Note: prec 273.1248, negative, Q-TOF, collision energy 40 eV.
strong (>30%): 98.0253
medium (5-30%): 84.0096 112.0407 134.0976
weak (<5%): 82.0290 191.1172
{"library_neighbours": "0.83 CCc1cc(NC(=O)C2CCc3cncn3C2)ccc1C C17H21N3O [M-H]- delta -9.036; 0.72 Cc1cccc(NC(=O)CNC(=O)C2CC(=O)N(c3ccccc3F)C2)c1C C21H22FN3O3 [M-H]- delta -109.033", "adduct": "[M-H]-", "neutral_mass": "274.1317", "formula": "C15H18N2O3", "fragments": "134.0976 C9H12N-; 112.0407 C5H6NO2-; 98.0253 C4H4NO2-; 84.0096 C3H2NO2-", "smiles": "CC(C)c1ccc(NC(=O)CN2C(=O)CCC2=O)cc1"}
